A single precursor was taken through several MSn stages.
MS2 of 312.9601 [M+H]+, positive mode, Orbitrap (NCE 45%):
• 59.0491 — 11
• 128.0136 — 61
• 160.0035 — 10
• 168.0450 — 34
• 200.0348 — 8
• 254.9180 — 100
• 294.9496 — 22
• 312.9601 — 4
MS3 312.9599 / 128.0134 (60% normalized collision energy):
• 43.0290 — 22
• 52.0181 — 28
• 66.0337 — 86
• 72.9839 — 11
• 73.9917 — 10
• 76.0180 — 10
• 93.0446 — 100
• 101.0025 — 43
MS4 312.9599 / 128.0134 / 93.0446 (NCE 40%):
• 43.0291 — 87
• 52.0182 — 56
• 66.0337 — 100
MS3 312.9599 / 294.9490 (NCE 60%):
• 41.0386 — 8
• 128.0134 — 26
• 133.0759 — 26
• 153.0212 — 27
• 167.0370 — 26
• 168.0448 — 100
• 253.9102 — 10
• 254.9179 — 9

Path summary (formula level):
C8H11ClIN2O+, minus H2O gives C8H9ClIN2+
What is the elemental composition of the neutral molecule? C8H10ClIN2O. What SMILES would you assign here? c1(I)cc(NC(C)CO)ncc1Cl.
